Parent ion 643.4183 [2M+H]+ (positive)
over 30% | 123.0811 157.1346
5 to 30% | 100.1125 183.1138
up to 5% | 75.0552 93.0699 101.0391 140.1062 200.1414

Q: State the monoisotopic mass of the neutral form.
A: 321.2052
Q: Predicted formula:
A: C17H27N3O3
Q: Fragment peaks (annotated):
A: 183.1138 C9H15N2O2+; 157.1346 C8H17N2O+; 123.0811 C8H11O+; 100.1125 C6H14N+
Q: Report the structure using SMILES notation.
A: C(NC(=O)NC(C)c1cc(C)oc1C)C(=O)NC1CCCCC1
Q: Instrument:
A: Bruker timsTOF Pro 2
Q: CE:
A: 60 eV
Q: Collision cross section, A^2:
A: 259.3
